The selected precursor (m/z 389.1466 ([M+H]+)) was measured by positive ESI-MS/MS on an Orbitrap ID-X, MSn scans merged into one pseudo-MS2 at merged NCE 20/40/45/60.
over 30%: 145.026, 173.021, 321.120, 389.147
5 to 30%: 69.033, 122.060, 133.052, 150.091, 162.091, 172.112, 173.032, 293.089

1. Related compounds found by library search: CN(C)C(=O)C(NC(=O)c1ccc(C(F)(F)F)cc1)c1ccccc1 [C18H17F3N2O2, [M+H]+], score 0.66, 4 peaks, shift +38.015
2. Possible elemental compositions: C15H21FN4O7 (-0.3 ppm), C16H20ClF3N6 (+0.8 ppm), C21H19F3N2O2 (-1.4 ppm), C16H28ClF2O4P (+2.9 ppm); 64 CHNOPSFCl formulas within 5 ppm
3. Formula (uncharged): C21H19F3N2O2
4. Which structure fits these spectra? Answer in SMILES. O=C(Nc1ccc2c(c1)N(C(=O)C1CC1)CCC2)c1ccc(C(F)(F)F)cc1
